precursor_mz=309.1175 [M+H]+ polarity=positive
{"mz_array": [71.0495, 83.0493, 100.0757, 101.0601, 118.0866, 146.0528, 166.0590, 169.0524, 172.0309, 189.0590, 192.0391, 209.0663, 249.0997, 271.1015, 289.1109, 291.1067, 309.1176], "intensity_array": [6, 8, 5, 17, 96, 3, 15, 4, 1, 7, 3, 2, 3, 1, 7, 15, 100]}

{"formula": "C11H15F3N4O3", "fragments": "291.1067 C11H14F3N4O2+; 118.0866 C5H12NO2+; 101.0601 C5H9O2+", "neutral_losses": "H2O (water) to 291.1067", "groups": "alcohol, urea, pyrazole, trifluoromethyl", "smiles": "Cn1cc(NC(=O)NC2(CO)CCOC2)c(C(F)(F)F)n1", "instrument": "Bruker timsTOF Pro 2", "collision_energy": "20 eV", "ccs": "160.2"}
